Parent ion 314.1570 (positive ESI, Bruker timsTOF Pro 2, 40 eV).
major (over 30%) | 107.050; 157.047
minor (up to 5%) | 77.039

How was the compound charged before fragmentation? [M+H]+. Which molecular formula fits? C16H21F2NO3. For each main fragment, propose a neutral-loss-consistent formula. 157.047 C8H7F2O+; 107.050 C7H7O+. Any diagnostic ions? 107.050 = hydroxybenzyl. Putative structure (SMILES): FC(F)Oc1ccc(CN2CCOC3(CCOCC3)C2)cc1.
